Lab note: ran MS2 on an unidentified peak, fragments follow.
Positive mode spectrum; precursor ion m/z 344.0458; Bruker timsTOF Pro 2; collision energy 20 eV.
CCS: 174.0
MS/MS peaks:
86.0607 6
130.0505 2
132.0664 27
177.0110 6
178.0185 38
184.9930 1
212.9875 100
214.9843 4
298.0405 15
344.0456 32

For [M+H]+ the neutral molecule weighs 344.0458 - 1.0073 = 343.0385.
Elemental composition C15H15Cl2NO4 (+2.1 ppm, RDBE 8), picked from 112 formulas within 10 ppm.
Product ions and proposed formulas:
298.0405 C14H14Cl2NO2+, loss of formic acid (or H2O + CO) (CH2O2)
212.9875 C10H7Cl2O+, loss of C5H9NO3
177.0110 C10H6ClO+, loss of C5H10ClNO3
132.0664 C5H10NO3+, loss of C10H6Cl2O
86.0607 C4H8NO+, loss of C11H8Cl2O3
Matched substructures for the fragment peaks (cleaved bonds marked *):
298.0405 *C1CN(C(=O)C2CC2c2ccc(Cl)cc2Cl)CCO1
212.9875 *C(=O)C1CC1c1ccc(Cl)cc1Cl
132.0664 *N1CCOC(C(=O)O)C1
86.0607 *C1CN(*)CCO1
The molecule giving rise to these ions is O1CCN(C(=O)C2CC2c2ccc(Cl)cc2Cl)CC1C(=O)O (C15H15Cl2NO4).
